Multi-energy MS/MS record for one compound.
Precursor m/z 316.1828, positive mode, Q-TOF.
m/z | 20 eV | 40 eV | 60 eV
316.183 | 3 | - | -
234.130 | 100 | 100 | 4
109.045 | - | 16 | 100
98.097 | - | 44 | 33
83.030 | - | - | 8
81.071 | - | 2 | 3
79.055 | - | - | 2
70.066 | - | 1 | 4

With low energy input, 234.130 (C14H17FNO+) is the prominent product ion; with high energy input, 109.045 (C7H6F+) is.
Adduct: [M+H]+
Fragments: 234.130 C14H17FNO+, 109.045 C7H6F+, 98.097 C6H12N+
Formula: C18H22FN3O
Smiles: Cc1cnn(CC2CCCCN2C(=O)Cc2cccc(F)c2)c1
Name: 2-(3-fluorophenyl)-1-{2-[(4-methyl-1H-pyrazol-1-yl)methyl]piperidin-1-yl}ethan-1-one
